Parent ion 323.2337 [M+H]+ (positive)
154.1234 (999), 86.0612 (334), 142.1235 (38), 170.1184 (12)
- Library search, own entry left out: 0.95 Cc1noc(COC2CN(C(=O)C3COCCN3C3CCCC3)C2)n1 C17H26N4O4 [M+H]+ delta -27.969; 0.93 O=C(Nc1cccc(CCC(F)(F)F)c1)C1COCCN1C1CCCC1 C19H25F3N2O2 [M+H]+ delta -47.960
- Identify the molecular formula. C18H30N2O3
- How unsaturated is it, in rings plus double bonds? 5
- Putative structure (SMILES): C1CCCC1N1CCOCC1C(=O)N1CC(C)(C)C2COCC21
- Which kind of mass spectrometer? Bruker timsTOF Pro 2
- Which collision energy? 40 eV
- Collision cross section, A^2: 176.4
